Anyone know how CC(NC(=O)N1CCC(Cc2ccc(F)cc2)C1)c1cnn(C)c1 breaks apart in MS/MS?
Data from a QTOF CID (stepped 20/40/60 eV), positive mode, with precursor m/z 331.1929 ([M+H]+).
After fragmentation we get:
BIG PEAKS, above 30% of base peak: m/z 109.045 [C7H6F+] 109.076 [C6H9N2+] 206.098 [C12H13FNO+]
MID-SIZE PEAKS, 5-30%: m/z 152.082 [C7H10N3O+] 163.093 [C11H12F+] 223.124 [C12H16FN2O+] 249.140 [C14H18FN2O+] 331.193 [C18H24FN4O+]
Ion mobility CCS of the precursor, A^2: 177.2
